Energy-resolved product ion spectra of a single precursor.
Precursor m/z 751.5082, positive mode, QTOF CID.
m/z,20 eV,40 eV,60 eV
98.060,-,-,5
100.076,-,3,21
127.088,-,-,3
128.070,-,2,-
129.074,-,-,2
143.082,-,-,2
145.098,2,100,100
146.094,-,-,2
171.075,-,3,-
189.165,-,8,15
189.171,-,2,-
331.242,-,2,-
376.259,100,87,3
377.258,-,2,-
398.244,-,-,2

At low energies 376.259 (C21H34N3O3+) dominates the spectrum; 145.098 (C6H13N2O2+) does so at high energies.
Q: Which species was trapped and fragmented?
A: [2M+H]+
Q: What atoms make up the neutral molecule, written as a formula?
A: C21H33N3O3
Q: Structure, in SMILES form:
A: Cc1cc(C(C)(C)C)cc(C)c1CCNC(=O)N1CCC(O)(C(N)=O)CC1
